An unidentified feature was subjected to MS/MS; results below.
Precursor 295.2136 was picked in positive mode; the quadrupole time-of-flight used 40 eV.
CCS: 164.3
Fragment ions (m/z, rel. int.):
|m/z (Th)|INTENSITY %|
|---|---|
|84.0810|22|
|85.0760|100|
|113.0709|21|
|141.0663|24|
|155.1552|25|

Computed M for [M+H]+: 295.2136 - 1.0073 = 294.2063
10 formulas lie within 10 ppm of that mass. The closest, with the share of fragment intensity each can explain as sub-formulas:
C12H27FN4O3 -1.3 ppm, 77%
C15H26N4O2 +2.5 ppm, 100%
C10H27ClN8 +5.4 ppm, 89%
C10H24F2N8 -9.8 ppm, 88%
Taking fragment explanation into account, C15H26N4O2 ranks highest (+2.5 ppm; RDBE 5).
Peak-by-peak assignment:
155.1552 C9H19N2+, loss of C6H8N2O2
141.0663 C6H9N2O2+, loss of C9H18N2
113.0709 C5H9N2O+, loss of C10H18N2O
85.0760 C4H9N2+, loss of C11H18N2O2
84.0810 C5H10N+, loss of C10H17N3O2
Pieces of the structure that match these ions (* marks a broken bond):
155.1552 *N1CCC(CN2CCCC2)C1
141.0663 *C(=O)CN1CCNCC1=O
113.0709 *CN1CCNCC1=O
84.0810 *CN1CCCC1
Identification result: 1-(2-oxo-2-{3-[(pyrrolidin-1-yl)methyl]pyrrolidin-1-yl}ethyl)piperazin-2-one (C15H26N4O2) with SMILES C1CCN(CC2CCN(C(=O)CN3CCNCC3=O)C2)C1.
